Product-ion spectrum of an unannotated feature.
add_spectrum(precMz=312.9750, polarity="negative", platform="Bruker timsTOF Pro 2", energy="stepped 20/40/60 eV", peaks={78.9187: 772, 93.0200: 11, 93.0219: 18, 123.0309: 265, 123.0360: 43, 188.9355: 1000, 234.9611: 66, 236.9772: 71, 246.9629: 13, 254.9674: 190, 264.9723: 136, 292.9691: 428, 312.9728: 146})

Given [M-H]-, one obtains M = 312.9750 + 1.0073 = 313.9823 Da.
Elemental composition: C10H8BrFN4O2, +2.6 ppm, RDBE 8.
MS2 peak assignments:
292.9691 C10H6BrN4O2-, loss of hydrogen fluoride (FH)
264.9723 C9H6BrN4O-, loss of CHFO
188.9355 C6H3BrFO-, loss of C4H4N4O
123.0309 C4H3N4O-, loss of C6H4BrFO
78.9187 Br-, loss of C10H7FN4O2; bromide
Fragment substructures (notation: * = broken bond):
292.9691 *c1cc(Br)ccc1OCC(=O)Nc1nnc[nH]1
188.9355 *Oc1ccc(Br)cc1F
123.0309 *CC(=O)Nc1nnc[nH]1
Note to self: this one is O=C(COc1ccc(Br)cc1F)Nc1nnc[nH]1, C10H8BrFN4O2.
